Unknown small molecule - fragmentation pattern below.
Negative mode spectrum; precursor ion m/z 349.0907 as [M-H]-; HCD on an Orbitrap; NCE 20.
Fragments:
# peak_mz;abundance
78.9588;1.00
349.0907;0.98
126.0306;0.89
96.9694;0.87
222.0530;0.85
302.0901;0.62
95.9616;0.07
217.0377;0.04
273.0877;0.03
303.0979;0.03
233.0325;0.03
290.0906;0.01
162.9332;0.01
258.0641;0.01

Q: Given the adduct [M-H]-, what is the neutral mass? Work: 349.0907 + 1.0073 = 350.0980 Da.
Searched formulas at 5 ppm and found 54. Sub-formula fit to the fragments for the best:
C9H21F2N4O4PS -2.7 ppm, 99%
C10H21ClF2N4O3S -3.2 ppm, 80%
C11H19N4O7P -3.3 ppm, 100%
C9H18F3N4O5P +3.7 ppm, 85%
In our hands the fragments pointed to C11H19N4O7P: -3.3 ppm, RDBE 5.
Interpretation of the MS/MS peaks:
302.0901 C11H17N3O5P-, loss of HNO2
222.0530 C7H13NO5P-, loss of C4H5N3O2
217.0377 C7H10N2O4P-, loss of C4H8N2O3
126.0306 C4H4N3O2-, loss of C7H14NO5P
96.9694 H2O4P-, loss of C11H16N4O3; dihydrogen phosphate
95.9616 HO4P-, loss of C11H17N4O3
78.9588 O3P-, loss of C11H18N4O4; metaphosphate
Pretty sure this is Dextrorotation nimorazole phosphate ester, C11H19N4O7P, SMILES Cc1ncc([N+](=O)[O-])n1CC(CN1CCOCC1)OP(=O)(O)O.
